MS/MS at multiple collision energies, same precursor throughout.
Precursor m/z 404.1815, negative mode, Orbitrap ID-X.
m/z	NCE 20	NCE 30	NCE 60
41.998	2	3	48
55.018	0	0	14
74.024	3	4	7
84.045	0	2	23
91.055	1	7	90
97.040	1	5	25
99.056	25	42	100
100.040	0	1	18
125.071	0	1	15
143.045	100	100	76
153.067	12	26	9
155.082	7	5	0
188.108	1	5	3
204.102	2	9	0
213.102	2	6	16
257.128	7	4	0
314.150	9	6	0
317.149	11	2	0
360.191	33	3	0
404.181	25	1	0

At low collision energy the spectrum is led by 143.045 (C5H7N2O3-); at high energy, 99.056 (C4H7N2O-) takes over.
Adduct	[M-H]-
Fragments	360.191 C19H26N3O4-; 317.149 C17H21N2O4-; 213.102 C13H13N2O-; 153.067 C7H9N2O2-; 143.045 C5H7N2O3-; 125.071 C6H9N2O-; 100.040 C4H6NO2-; 99.056 C4H7N2O-
Formula	C20H27N3O6
Class	Carboxylic acids and derivatives / Amino acids, peptides, and analogues
Name	imidapril
Smiles	c1cccc(CCC(NC(C)C(=O)N2C(=O)N(C)CC2C(=O)O)C(=O)OCC)c1
